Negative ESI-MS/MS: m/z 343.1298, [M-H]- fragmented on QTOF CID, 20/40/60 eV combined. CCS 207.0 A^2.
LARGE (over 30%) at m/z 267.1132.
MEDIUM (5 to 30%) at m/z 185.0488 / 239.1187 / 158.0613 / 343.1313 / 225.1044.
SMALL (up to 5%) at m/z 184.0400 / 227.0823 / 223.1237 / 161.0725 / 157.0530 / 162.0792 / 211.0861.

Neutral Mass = 344.1372
Precursor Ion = C18H19N2O5-
Fragments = 267.1132 C16H15N2O2-; 239.1187 C15H15N2O-; 185.0488 C11H7NO2-
Formula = C18H20N2O5
Rdbe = 10
Groups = carboxylic acid, amide, methoxy, benzene ring, pyrrolidine
Smiles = COCC1(C(=O)O)CCCN1C(=O)c1nc(C)oc1-c1ccccc1
